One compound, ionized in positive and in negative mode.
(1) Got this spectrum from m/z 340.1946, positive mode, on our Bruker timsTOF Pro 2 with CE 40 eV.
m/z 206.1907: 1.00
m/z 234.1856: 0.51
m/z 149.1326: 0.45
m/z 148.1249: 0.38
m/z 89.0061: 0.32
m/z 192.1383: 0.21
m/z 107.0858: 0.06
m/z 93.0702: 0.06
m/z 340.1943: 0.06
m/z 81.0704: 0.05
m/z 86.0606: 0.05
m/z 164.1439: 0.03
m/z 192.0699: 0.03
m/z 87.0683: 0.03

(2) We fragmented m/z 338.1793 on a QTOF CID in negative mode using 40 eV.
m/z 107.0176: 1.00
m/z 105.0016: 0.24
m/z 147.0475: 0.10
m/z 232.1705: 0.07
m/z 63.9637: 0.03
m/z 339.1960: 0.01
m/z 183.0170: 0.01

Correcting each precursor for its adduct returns 339.1873 from 340.1946 as [M+H]+; 339.1866 from 338.1793 as [M-H]-.
{"formula": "C18H29NO3S", "fragments": "from the [M+H]+ precursor, 234.1856 C15H24NO+, 206.1907 C14H24N+, 149.1326 C11H17+, 148.1249 C11H16+, 89.0061 C3H5OS+", "smiles": "CC(C)(C(=O)NCC1C2CC3CC(C2)CC1C3)S(=O)(=O)C1CC1"}
